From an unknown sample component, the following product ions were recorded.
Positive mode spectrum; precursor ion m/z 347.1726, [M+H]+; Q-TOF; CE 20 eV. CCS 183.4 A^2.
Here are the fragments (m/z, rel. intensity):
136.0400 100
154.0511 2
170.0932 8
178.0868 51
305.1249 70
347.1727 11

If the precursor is [M+H]+, then M = 347.1726 - 1.0073 = 346.1653 Da.
Mass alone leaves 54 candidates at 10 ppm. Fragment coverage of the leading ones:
C15H27N2O5P -1.3 ppm, 100%
C10H22N10O2S +1.5 ppm, 100%
C17H22N4O4 +3.5 ppm, 100%
C12H23ClN8O2 +6.0 ppm, 100%
Coverage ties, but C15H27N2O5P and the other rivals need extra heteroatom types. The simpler C17H22N4O4 is right (+3.5 ppm; RDBE 9).
Fragments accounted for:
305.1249 C14H17N4O4+, loss of propene (C3H6)
178.0868 C10H12NO2+, loss of C7H11N3O2
170.0932 C7H12N3O2+, loss of C10H11NO2
136.0400 C7H6NO2+, loss of C10H17N3O2
Output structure CCCOc1nc(C)ccc1C(=O)N1CCCC2(C1)NC(=O)NC2=O, formula C17H22N4O4.
